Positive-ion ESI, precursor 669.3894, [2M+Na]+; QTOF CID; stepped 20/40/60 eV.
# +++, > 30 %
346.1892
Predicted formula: C20H25N3O
Peak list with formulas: 346.1892 C20H25N3NaO+
